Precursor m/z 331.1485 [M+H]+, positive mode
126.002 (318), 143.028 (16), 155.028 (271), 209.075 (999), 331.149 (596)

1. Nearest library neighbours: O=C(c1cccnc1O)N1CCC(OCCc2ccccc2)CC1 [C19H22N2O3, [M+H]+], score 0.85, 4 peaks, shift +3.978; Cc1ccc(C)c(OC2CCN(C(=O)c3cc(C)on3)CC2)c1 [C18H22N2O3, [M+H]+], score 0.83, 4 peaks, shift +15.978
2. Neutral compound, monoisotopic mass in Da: 330.1402
3. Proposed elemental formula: C18H22N2O2S
4. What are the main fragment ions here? 209.075 C10H13N2OS+, 155.028 C6H7N2OS+, 126.002 C5H4NOS+
5. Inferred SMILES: Cc1ccc(C)c(OC2CCN(C(=O)c3csc(C)n3)CC2)c1
6. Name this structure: 4-(2,5-dimethylphenoxy)-1-(2-methyl-1,3-thiazole-4-carbonyl)piperidine
7. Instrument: Bruker timsTOF Pro 2
8. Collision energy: 20 eV
9. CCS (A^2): 183.5
